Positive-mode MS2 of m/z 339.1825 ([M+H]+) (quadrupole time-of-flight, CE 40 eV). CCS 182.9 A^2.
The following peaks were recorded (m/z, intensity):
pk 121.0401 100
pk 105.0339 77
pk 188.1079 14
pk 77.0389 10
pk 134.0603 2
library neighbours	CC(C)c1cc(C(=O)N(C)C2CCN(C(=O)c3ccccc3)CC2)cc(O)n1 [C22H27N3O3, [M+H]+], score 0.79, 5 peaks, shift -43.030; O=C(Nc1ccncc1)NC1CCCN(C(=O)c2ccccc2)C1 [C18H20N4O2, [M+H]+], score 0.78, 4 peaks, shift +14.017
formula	C19H22N4O2
precursor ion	C19H23N4O2+
fragments	188.1079 C12H14NO+; 121.0401 C6H5N2O+; 105.0339 C7H5O+; 77.0389 C6H5+
diagnostic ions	105.0339 = benzoyl; 77.0389 = phenyl
rdbe	11
smiles	CN(C(=O)Nc1cccnc1)C1CCN(C(=O)c2ccccc2)CC1
name	3-(1-benzoylpiperidin-4-yl)-3-methyl-1-(pyridin-3-yl)urea
